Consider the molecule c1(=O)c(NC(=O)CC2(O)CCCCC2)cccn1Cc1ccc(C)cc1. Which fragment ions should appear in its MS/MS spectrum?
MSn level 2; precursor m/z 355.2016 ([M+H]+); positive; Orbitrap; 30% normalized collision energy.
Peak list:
95.0852 0.03 = C7H11+
105.0696 0.94 = C8H9+
123.0802 0.14 = C8H11O+
215.1182 1.00 = C13H15N2O+
